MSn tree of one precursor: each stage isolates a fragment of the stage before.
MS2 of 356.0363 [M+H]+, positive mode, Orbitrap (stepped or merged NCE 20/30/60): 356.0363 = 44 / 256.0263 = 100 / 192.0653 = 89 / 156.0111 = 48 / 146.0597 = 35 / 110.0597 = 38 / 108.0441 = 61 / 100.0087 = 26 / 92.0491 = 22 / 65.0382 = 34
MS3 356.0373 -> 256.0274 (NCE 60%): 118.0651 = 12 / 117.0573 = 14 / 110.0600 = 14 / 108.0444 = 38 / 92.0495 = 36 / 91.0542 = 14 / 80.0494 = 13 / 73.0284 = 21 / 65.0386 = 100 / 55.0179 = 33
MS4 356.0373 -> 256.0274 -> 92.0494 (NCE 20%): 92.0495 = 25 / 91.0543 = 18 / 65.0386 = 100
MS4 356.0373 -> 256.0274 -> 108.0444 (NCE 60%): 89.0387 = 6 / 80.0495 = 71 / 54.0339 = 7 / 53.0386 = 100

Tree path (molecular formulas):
C13H14N3O5S2+ -(C3H4N2S)-> C10H10NO5S+ -(C4H4O5S)-> C6H6N+
{"formula": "C13H13N3O5S2", "class": "Benzenoids > Benzene and substituted derivatives > Benzenesulfonamides", "smiles": "O=C(O)CCC(=O)Nc1ccc(S(=O)(=O)Nc2nccs2)cc1", "name": "succinylsulfathiazole"}
